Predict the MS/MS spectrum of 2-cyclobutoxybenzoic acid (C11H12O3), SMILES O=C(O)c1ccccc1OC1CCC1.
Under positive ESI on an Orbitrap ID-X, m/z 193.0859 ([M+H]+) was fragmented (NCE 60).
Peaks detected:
55.0540 100, 65.0383 22, 121.0281 14, 53.0384 10, 105.0332 6, 95.0489 6, 91.0539 3, 77.0383 3, 111.0439 3, 151.0390 3, 93.0333 3
